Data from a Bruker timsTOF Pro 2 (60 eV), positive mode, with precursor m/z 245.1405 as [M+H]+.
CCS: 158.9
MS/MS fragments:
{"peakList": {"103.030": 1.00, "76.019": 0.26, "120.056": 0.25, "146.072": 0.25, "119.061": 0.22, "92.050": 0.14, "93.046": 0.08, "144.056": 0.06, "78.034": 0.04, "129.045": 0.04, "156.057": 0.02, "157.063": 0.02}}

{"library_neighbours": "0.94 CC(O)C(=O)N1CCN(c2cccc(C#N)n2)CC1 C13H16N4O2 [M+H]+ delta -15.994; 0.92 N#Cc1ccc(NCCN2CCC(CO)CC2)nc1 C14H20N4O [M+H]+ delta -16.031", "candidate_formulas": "C5H18ClFN8 (+2.2 ppm), C13H16N4O (+3.3 ppm), C12H21ClN2O (-4.2 ppm), C7H18F2N4O3 (-6.0 ppm), C12H20O5 (+8.8 ppm); 9 CHNOPSFCl formulas within 10 ppm", "formula": "C13H16N4O", "rdbe": "8", "name": "6-(4-propanoylpiperazin-1-yl)pyridine-2-carbonitrile", "smiles": "CCC(=O)N1CCN(c2cccc(C#N)n2)CC1"}
